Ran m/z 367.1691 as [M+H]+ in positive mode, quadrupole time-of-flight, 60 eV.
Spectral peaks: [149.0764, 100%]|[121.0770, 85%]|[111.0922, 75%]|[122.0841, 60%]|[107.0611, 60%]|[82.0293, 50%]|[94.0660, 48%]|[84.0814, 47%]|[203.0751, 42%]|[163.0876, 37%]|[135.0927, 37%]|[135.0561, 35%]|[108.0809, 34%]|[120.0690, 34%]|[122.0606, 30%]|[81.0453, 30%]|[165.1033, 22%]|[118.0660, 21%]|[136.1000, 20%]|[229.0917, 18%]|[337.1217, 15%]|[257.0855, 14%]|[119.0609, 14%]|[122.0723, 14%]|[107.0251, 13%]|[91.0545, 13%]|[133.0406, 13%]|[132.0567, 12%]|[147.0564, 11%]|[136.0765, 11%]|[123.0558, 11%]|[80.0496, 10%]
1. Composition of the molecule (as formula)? C16H20F2N6O2
2. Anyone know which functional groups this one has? amide, pyrimidine
3. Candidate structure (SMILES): c12nn(CC(F)F)c(=O)n1CCN(C(=O)c1cnc(C(C)(C)C)nc1)C2
